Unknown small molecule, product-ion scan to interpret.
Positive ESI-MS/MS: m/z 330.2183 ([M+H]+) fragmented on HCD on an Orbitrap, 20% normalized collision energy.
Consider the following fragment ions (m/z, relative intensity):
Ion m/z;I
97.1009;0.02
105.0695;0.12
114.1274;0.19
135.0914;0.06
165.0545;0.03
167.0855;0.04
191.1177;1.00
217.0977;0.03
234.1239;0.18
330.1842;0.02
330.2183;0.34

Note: [M+H]+ assumed; M = 330.2183 - 1.0073 = 329.2110 Da.
Considering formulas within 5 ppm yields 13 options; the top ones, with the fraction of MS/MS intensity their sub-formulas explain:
C19H27N3O2 +2.1 ppm, 98%
C9H25F2N9O2 +3.3 ppm, 88%
C14H28ClN7 +4.7 ppm, 94%
No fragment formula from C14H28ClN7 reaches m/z 217.0977, yet C19H27N3O2 explains it as C12H13N2O2+.
Top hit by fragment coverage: C19H27N3O2 [+2.1 ppm, RDBE 8]
What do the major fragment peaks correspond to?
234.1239 C12H16N3O2+, loss of C7H12
191.1177 C11H15N2O+, loss of C8H13NO
135.0914 C8H11N2+, loss of C11H17NO2
114.1274 C7H16N+, loss of C12H12N2O2
Here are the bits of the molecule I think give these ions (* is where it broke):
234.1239 *NC(=O)Nc1cn(CCOC)c2ccccc12
191.1177 *Nc1cn(CCOC)c2ccccc12
114.1274 *NC1CCCCC1C
All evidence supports C19H27N3O2 with the connectivity COCCn1cc(NC(=O)NC2CCCCC2C)c2ccccc21.
